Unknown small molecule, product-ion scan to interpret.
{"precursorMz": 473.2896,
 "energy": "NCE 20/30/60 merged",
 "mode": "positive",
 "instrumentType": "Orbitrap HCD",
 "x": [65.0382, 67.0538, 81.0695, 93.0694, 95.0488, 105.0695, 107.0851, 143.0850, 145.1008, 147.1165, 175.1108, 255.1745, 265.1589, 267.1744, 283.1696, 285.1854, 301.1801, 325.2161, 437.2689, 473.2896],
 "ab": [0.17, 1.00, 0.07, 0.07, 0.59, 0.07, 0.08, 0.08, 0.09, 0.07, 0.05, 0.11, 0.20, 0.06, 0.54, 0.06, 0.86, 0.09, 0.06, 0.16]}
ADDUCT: [M+H]+
FORMULA: C28H40O6
NAME: Dihydrowithaferin A
SMILES: CC1=C(CO)C(=O)OC(C(C)C2CCC3C4CC5OC56C(O)CCC(=O)C6(C)C4CCC23C)C1
